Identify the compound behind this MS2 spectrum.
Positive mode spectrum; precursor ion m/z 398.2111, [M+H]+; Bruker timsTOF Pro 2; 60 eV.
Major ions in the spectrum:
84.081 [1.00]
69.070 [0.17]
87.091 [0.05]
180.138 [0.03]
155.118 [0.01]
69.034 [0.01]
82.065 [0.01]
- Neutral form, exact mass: 397.2035
- Elemental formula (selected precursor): C19H32N3O4S+
- Assign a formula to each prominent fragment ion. 180.138 C11H18NO+; 87.091 C4H11N2+; 84.081 C5H10N+; 69.070 C5H9+
- Neutral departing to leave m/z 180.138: C8H14N2O3S
- What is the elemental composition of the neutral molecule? C19H31N3O4S
- Equivalents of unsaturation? 6
- Notes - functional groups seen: amide; sulfonamide; piperidine; piperazine
- Candidate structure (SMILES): O=C(C1CC1)N1CCN(S(=O)(=O)C2CCCN(C(=O)C3CCCC3)C2)CC1
